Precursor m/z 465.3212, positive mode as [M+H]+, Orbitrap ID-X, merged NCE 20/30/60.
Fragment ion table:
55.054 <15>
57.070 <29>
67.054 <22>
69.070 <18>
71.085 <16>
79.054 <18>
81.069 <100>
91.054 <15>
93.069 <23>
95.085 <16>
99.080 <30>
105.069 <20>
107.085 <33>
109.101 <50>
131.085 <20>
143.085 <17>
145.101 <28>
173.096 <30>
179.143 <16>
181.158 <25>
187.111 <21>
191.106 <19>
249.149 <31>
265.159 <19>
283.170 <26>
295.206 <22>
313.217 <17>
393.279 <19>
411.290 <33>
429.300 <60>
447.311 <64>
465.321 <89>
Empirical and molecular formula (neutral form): C27H44O6. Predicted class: Lipids and lipid-like molecules > Steroids and steroid derivatives. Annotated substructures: ketone, alcohol, steroid-type tetracycle. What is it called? Ponasterone A. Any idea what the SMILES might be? CC(C)CCC(O)C(C)(O)C1CCC2(O)C3=CC(=O)C4CC(O)C(O)CC4(C)C3CCC12C. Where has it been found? Taxus cuspidata, Taxus brevifolia and 6 more.
